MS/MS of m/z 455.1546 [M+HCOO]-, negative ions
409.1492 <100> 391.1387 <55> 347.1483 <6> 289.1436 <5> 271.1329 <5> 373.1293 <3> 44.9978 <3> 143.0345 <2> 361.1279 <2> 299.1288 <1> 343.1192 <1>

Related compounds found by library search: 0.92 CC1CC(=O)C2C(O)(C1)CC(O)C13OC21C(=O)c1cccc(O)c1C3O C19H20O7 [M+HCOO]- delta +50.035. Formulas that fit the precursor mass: C13H29ClF2N4O4S (-0.5 ppm), C15H20F2N10S (+0.7 ppm), C20H26O9 (-3.1 ppm); 81 CHNOPSFCl formulas within 5 ppm. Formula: C20H26O9. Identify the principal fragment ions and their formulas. 409.1492 C20H25O9-, 391.1387 C20H23O8-, 347.1483 C19H23O6-, 289.1436 C17H21O4-, 271.1329 C17H19O3-. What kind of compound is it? Prenol lipids / Terpene lactones. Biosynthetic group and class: Terpenoids > Triterpenoids. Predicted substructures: lactone, ketone, alcohol. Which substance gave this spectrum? Bruceine D. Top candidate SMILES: CC1=CC(=O)C(O)C2(C)C1CC1OC(=O)C(O)C3(O)C4(C)OCC13C2C(O)C4O. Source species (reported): Brucea javanica, Samadera indica and others. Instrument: Orbitrap ID-X. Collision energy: NCE 20.
